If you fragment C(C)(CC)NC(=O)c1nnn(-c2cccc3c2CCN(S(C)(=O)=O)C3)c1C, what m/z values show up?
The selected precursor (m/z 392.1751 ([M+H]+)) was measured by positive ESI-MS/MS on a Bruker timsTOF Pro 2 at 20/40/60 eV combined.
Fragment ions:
144.0815	55
157.0878	23
158.0958	49
184.0826	66
185.1026	48
186.1125	45
251.0855	26
265.1012	33
291.0809	32
336.1127	24	C14H18N5O3S+
364.1696	24
392.1755	100	C18H26N5O3S+
